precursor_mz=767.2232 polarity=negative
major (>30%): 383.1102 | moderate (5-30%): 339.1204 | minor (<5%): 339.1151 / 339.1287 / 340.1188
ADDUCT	[2M-H]-
FORMULA	C17H21FN2O5S
INSTRUMENT	Bruker timsTOF Pro 2
COLLISION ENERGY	20 eV
CCS	266.4
